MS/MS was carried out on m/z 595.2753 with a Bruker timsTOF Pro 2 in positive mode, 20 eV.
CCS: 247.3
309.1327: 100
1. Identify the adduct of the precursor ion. [2M+Na]+
2. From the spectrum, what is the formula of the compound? C15H18N4O2
3. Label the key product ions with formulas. 309.1327 C15H18N4NaO2+
